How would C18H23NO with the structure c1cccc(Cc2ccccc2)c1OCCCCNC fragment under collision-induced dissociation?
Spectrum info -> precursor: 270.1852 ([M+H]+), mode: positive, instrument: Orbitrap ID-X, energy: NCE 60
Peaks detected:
strong (>30%): 44.049 86.096 91.054
medium (5-30%): 55.054 107.049
weak (<5%): 58.065 165.070
